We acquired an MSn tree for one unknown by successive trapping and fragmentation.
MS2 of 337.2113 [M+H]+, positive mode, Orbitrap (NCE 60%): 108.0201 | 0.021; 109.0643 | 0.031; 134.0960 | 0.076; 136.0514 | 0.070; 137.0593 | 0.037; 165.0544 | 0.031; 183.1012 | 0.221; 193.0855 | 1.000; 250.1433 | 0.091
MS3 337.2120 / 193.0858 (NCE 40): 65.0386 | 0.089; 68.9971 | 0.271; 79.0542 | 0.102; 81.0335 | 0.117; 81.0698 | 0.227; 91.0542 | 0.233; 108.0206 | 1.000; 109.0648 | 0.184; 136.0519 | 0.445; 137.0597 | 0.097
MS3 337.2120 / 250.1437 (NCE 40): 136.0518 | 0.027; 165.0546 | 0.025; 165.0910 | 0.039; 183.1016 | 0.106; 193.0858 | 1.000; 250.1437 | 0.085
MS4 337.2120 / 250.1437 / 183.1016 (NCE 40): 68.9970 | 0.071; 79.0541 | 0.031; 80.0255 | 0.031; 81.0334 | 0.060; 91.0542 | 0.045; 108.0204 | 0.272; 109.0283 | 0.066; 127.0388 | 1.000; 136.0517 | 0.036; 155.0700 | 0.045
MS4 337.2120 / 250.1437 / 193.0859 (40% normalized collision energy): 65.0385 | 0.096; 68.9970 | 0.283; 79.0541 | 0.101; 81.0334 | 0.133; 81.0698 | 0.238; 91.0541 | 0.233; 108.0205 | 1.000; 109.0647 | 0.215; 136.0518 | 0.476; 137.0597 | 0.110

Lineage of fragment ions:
C18H29N2O4+, minus C7H16N2O gives C11H13O3+
C18H29N2O4+, minus C4H9NO gives C14H20NO3+, minus C3H7N gives C11H13O3+
{"formula": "C18H28N2O4", "smiles": "c1c(OCC)cc(C(=O)NCCCN2CCOCC2)cc1OCC"}
